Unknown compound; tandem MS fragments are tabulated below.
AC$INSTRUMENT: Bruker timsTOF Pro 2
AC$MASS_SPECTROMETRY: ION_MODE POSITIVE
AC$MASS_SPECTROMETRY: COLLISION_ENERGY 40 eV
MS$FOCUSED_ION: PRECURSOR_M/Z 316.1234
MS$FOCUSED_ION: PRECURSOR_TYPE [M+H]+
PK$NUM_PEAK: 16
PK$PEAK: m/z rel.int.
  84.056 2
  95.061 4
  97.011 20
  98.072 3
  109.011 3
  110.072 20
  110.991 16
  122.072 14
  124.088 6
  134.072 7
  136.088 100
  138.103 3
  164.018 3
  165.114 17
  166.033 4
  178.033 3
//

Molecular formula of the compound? C15H17N5OS
Substructures: secondary amine; thiophene
Enter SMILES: Cc1nc2n(n1)CC(NCc1cc(-c3cccs3)on1)CC2
Name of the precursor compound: 2-methyl-N-{[5-(thiophen-2-yl)-1,2-oxazol-3-yl]methyl}-5H,6H,7H,8H-[1,2,4]triazolo[1,5-a]pyridin-6-amine
